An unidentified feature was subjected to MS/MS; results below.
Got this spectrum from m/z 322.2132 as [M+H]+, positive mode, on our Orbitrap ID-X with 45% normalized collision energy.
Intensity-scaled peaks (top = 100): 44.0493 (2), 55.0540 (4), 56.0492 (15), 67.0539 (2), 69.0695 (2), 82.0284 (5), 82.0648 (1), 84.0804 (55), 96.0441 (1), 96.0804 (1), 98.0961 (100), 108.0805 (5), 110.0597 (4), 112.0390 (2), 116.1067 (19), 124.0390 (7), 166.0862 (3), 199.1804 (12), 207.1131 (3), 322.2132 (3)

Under [M+H]+, neutral M equals 322.2132 - 1.0073 = 321.2059 Da.
There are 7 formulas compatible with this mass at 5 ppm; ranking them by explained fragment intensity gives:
C17H27N3O3 +2.1 ppm, 100%
C12H28ClN7O +4.8 ppm, 93%
C10H27N9OS 0.0 ppm, 92%
C14H28FN3O4 -1.4 ppm, 88%
C15H32NO4P -3.0 ppm, 83%
The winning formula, C17H27N3O3, shows a +2.1 ppm deviation and RDBE 6.
Annotated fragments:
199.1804 C11H23N2O+, loss of C6H5NO2
116.1067 C6H14NO+, loss of C11H14N2O2
98.0961 C6H12N+, loss of C11H16N2O3
84.0804 C5H10N+, loss of C12H18N2O3; tetrahydropyridinium (piperidine type)
56.0492 C3H6N+, loss of C14H22N2O3
Substructures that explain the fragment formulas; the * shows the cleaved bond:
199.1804 *N1CCC(OCCN2CCCC2)CC1
116.1067 *OCCN1CCCC1
98.0961 *CCN1CCCC1
84.0804 *CN1CCCC1
Correct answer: C1CC(OCCN2CCCC2)CCN1C(=O)Cc1cc(C)no1 with formula C17H27N3O3
